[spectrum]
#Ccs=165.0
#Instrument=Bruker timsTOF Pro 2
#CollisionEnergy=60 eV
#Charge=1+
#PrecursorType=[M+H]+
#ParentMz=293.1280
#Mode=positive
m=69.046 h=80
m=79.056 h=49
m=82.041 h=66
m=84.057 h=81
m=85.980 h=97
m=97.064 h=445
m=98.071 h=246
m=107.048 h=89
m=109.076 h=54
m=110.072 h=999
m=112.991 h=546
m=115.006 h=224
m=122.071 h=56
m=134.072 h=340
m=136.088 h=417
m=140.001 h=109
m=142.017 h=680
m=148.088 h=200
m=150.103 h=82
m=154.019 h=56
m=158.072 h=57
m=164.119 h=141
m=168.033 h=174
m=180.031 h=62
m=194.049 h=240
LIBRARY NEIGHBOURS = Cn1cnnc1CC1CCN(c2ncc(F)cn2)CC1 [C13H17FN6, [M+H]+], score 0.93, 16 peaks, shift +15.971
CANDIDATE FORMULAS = C10H17F5N2O2 (-1.0 ppm), C13H17ClN6 (+1.4 ppm), C7H19ClF2N6O2 (-6.5 ppm), C10H17FN4O5 (+8.3 ppm); 30 CHNOPSFCl formulas within 10 ppm
FORMULA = C13H17ClN6
SMILES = n1cc(Cl)cnc1N1CCC(Cc2nncn2C)CC1
